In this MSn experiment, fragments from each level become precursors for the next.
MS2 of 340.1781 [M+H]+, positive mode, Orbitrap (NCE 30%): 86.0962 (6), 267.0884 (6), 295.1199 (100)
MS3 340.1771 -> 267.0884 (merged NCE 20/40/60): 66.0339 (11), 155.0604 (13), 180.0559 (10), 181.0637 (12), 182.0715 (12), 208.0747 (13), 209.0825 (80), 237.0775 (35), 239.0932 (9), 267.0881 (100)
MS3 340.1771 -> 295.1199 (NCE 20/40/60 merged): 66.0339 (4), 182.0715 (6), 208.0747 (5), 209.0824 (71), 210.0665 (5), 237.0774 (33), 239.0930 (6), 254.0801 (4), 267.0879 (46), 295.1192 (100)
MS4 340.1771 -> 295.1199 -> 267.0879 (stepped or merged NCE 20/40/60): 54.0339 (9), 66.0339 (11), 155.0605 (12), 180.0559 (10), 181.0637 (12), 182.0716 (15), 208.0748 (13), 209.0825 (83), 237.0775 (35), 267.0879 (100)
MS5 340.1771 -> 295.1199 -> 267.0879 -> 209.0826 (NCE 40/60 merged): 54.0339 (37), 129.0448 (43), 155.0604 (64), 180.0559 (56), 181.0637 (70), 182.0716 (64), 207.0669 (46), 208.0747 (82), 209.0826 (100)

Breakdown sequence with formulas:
C18H22N5O2+ -(C4H11N)-> C14H11N4O2+
C18H22N5O2+ -(C2H7N)-> C16H15N4O2+ -(C2H4)-> C14H11N4O2+ -(C2H2O2)-> C12H9N4+
{"formula": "C18H21N5O2", "name": "RET-IN-3", "smiles": "CN(C)CCCNc1ccn2ncc(-c3ccc4c(c3)OCO4)c2n1"}
